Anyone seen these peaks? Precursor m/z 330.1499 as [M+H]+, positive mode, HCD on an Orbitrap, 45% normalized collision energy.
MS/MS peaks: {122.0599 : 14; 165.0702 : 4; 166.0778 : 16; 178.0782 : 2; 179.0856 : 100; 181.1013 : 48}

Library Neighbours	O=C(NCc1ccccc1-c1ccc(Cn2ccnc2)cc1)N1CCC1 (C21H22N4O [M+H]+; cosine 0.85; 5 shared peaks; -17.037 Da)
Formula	C22H19NO2
Fragments	181.1013 C14H13+, 179.0856 C14H11+, 166.0778 C13H10+, 165.0702 C13H9+, 122.0599 C7H8NO+
Rdbe	14
Groups	amide, methoxy, benzene ring
Smiles	COc1ccc(NC(=O)C2(C)c3ccccc3-c3ccccc32)cc1
